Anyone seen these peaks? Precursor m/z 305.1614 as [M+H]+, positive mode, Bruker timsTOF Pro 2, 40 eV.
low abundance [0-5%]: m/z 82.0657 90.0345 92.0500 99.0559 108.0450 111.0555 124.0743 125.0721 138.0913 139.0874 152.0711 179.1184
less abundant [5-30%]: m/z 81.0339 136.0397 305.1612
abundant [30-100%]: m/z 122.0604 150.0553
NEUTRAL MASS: 304.1535
FRAGMENTS: 150.0553 C8H8NO2+; 136.0397 C7H6NO2+; 124.0743 C7H10NO+; 122.0604 C7H8NO+; 108.0450 C6H6NO+; 81.0339 C5H5O+
FORMULA: C15H20N4O3
SMILES: COc1cc(C(=O)N2CCC3C(C2)NC(=O)N3C)cc(C)n1
